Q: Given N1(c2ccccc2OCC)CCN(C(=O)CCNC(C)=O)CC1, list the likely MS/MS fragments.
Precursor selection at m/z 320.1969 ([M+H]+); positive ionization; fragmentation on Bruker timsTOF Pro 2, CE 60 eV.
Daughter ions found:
(91.0545,25.7) (C7H7+); (118.0658,33.2) (C8H8N+)
(120.0450,91.0) (C7H6NO+); (134.0606,28.4) (C8H8NO+)
(135.0685,37.0) (C8H9NO+); (136.0761,100.0) (C8H10NO+)
(148.0764,24.4) (C9H10NO+); (164.1078,45.2) (C10H14NO+)
CCS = 171.8
